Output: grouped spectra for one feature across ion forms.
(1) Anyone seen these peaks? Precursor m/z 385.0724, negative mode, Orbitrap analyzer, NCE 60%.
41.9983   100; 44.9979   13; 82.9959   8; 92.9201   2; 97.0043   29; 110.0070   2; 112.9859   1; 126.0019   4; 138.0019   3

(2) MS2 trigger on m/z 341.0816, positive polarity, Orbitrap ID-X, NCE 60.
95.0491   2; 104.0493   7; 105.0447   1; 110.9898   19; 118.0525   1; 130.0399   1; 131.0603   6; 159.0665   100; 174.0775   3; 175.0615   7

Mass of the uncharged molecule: 340.0742 from 385.0724 as [M+HCOO]-; 340.0743 from 341.0816 as [M+H]+.
Q: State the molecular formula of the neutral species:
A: C15H12N6O2S
Q: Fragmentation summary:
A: from the [M+H]+ precursor, 174.0775 C8H8N5+; 110.9898 C5H3OS+
Q: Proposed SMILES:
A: Cn1nnc2ccc(-c3noc(CNC(=O)c4cccs4)n3)cc21
Q: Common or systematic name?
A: N-{[3-(1-methyl-1H-1,2,3-benzotriazol-6-yl)-1,2,4-oxadiazol-5-yl]methyl}thiophene-2-carboxamide
